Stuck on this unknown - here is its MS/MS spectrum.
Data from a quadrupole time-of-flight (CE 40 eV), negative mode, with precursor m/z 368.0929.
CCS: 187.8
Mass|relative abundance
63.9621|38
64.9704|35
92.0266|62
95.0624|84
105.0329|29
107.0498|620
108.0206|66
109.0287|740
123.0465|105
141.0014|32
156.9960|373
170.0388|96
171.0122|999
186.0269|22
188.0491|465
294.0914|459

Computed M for [M-H]-: 368.0929 + 1.0073 = 369.1002
Taking C15H19N3O6S from the 122 candidates at 10 ppm (+2.0 ppm error, RDBE 8).
Sub-formulas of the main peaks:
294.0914 C13H16N3O3S-, loss of C2H2O3
188.0491 C6H10N3O2S-, loss of C9H8O4
171.0122 C7H7O3S-, loss of C8H11N3O3
170.0388 C6H8N3OS-, loss of C9H10O5
123.0465 C7H7O2-, loss of C8H11N3O4S
107.0498 C7H7O-, loss of C8H11N3O5S
95.0624 C5H7N2-, loss of C10H11NO6S
Substructure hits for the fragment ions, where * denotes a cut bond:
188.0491 *S(=O)(=O)NCc1cc(C)nn1C
95.0624 *c1cc(C)nn1C
Identified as COc1cc(S(=O)(=O)NCc2cc(C)nn2C)cc(C(=O)O)c1OC (molecular formula C15H19N3O6S).
